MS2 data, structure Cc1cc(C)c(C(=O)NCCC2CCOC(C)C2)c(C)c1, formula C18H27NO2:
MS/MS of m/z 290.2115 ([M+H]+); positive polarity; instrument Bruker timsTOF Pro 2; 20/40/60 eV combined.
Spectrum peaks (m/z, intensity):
TALL, > 30 %: [119.086 / 147.081]
MEDIUM, 5–30 %: [91.055]
SHORT, ≤ 5 %: [77.039 / 79.054 / 103.054 / 104.062 / 117.070]
CCS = 176.1
